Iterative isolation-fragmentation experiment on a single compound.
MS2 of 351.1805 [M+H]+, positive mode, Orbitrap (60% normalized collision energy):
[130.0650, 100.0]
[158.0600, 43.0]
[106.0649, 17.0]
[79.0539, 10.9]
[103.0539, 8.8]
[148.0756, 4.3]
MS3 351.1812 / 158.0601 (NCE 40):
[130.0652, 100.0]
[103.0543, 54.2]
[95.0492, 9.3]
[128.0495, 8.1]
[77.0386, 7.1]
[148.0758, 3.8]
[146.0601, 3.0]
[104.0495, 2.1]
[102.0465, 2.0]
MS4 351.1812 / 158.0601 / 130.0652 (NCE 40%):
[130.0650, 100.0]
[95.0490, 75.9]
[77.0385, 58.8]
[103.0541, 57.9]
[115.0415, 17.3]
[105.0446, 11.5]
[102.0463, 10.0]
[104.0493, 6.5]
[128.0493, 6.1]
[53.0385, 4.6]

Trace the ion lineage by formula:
C20H23N4O2+, minus C10H15N3O gives C10H8NO+, minus CO gives C9H8N+
Q: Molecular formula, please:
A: C20H22N4O2
Q: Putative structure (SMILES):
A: Cc1cc2ccc(C(=O)NCc3cccc(N4CCOCC4)n3)cn2c1
